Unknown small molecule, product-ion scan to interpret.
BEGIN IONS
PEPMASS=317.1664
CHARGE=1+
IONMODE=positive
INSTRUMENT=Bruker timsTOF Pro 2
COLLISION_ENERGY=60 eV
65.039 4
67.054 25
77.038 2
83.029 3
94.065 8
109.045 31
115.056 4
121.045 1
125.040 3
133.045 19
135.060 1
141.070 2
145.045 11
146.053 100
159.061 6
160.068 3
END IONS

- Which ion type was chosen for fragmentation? [M+H]+
- Exact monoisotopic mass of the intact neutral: 316.1587
- Annotated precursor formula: C18H22FN2O2+
- Which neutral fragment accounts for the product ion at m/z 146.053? C8H15N2O2
- List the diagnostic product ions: 109.045 = fluorobenzyl
- Give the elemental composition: C18H21FN2O2
- Elucidated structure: N#CC1(C(=O)NCC2CCOC2c2ccc(F)cc2)CCCC1
- Annotated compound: 1-cyano-N-{[(2R,3S)-2-(4-fluorophenyl)oxolan-3-yl]methyl}cyclopentane-1-carboxamide
